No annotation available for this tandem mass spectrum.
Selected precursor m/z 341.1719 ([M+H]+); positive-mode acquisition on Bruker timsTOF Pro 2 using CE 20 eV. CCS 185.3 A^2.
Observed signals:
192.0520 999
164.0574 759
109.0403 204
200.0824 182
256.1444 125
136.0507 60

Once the [M+H]+ adduct is accounted for, M = 341.1719 - 1.0073 = 340.1646 Da.
Mass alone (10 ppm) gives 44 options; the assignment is C17H20N6O2, error -0.4 ppm, RDBE 11.
Fragment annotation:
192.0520 C7H6N5O2+, loss of C10H15N
164.0574 C6H6N5O+, loss of C11H15NO
Spectrum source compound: c12cnn(C)c1nnn(CC(=O)Nc1ccc(C(C)CC)cc1)c2=O, C17H20N6O2.
